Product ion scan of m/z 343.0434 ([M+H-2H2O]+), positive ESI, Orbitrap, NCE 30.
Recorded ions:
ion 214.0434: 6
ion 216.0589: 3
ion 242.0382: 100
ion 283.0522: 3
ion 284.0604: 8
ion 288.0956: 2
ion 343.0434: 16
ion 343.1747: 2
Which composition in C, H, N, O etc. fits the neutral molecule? C17H19BrN2O3. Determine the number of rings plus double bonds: 9. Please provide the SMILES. CC12CCCCC1C2C(=O)NN=Cc1cc2c(cc1Br)OCO2. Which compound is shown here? N'-[(E)-(6-bromo-1,3-benzodioxol-5-yl)methylidene]-1-methylbicyclo[4.1.0]heptane-7-carbohydrazide.
